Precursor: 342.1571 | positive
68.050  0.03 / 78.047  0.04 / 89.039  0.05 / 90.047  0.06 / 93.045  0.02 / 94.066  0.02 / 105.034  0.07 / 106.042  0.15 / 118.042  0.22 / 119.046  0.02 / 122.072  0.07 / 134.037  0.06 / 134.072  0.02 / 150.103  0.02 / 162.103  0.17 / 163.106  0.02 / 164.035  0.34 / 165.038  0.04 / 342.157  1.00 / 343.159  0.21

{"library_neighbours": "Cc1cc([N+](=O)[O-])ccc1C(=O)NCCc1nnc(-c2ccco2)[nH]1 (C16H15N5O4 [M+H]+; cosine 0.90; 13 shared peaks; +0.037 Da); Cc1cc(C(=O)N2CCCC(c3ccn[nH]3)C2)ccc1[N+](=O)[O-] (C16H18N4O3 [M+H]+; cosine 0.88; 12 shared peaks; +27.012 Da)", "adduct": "[M+H]+", "neutral_mass": "341.1488", "formula": "C17H19N5O3", "fragments": "164.035 C8H6NO3+, 162.103 C9H12N3+, 122.072 C6H8N3+, 106.042 C5H4N3+, 105.034 C7H5O+", "diagnostic_ions": "105.034 = benzoyl", "smiles": "C1CC1c1nnc(CNC(=O)c2ccc([N+](=O)[O-])cc2C)n1C1CC1", "instrument": "Bruker timsTOF Pro 2", "collision_energy": "stepped 20/40/60 eV", "ccs": "187.8"}
